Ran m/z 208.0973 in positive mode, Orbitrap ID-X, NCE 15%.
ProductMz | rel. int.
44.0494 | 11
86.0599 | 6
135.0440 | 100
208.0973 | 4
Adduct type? [M+H]+. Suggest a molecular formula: C11H13NO3. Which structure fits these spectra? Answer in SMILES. CC(=O)N(C)Cc1ccc2c(c1)OCO2.
